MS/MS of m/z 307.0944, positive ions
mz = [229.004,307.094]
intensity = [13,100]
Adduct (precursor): [M+Na]+
Exact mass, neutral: 284.1049
Chemical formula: C17H16O4
Which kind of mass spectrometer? Orbitrap ID-X
Collision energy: NCE 20
